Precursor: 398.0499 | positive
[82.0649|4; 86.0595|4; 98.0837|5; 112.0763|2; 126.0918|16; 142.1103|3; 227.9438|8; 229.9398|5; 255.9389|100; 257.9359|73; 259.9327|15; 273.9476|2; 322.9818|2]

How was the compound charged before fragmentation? [M+H]+. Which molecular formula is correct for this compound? C17H17Cl2N3O2S. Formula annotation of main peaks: 255.9389 C10H4Cl2NOS+; 227.9438 C9H4Cl2NS+; 126.0918 C7H12NO+. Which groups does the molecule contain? amide, tertiary amine, benzene ring, morpholine, pyrrolidine, thiazole, aryl chloride. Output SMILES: C1COC2CN(C(=O)c3csc(-c4ccc(Cl)c(Cl)c4)n3)CC2N1C. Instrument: Bruker timsTOF Pro 2. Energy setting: 40 eV. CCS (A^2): 188.0.
